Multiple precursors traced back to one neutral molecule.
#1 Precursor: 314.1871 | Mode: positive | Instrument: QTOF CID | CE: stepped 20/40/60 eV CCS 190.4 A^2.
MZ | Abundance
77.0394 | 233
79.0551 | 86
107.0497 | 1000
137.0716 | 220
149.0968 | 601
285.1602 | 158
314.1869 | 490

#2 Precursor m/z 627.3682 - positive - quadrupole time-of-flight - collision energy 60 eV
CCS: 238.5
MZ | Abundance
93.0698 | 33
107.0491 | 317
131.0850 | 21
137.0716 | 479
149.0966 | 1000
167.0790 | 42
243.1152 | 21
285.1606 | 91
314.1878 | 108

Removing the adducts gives 313.1798 from 314.1871 as [M+H]+, 313.1805 from 627.3682 as [2M+H]+.
- Provide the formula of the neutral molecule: C18H23N3O2
- What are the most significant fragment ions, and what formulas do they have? from the [M+H]+ precursor, 285.1602 C17H21N2O2+; 149.0968 C10H13O+; 137.0716 C7H9N2O+; 107.0497 C7H7O+; 77.0394 C6H5+
- Output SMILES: CC(C)Oc1cccc(Cn2cnc3c(c2=O)CCNCC3)c1
